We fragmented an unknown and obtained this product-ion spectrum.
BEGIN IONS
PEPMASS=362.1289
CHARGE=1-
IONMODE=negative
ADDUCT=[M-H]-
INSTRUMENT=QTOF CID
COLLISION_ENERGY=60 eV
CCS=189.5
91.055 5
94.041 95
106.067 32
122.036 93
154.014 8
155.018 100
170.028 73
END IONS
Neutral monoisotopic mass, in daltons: 363.1365
Which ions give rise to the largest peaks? 155.018 C7H7O2S-; 122.036 C5H4N3O-; 94.041 C4H4N3-
Write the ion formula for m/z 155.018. C7H7O2S-
Which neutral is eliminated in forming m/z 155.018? C9H13N5O
Molecular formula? C16H21N5O3S
Molecular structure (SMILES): Cc1ccc(S(=O)(=O)N2CCN(C(=O)CCc3nnc[nH]3)CC2)cc1
